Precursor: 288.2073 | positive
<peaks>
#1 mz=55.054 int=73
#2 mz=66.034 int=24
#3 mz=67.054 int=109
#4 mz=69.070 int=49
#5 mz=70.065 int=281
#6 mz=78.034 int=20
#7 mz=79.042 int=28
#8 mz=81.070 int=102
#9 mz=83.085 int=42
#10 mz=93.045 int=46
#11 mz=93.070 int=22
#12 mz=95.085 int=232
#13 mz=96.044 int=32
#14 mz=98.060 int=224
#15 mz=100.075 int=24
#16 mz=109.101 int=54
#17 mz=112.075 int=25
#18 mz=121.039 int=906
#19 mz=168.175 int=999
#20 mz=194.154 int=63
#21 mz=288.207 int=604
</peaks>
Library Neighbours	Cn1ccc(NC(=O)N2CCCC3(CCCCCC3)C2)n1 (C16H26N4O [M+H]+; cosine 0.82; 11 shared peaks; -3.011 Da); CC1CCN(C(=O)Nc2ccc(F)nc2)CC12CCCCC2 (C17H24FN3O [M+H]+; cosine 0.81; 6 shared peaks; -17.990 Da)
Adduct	[M+H]+
Formula	C17H25N3O
Diagnostic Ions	70.065 = pyrrolinium (proline/pyrrolidine immonium)
Smiles	O=C(Nc1ccncc1)N1CCCC1CC1CCCCC1
Instrument	Orbitrap ID-X, MSn scans merged into one pseudo-MS2
Collision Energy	NCE 20/30/40/60 merged
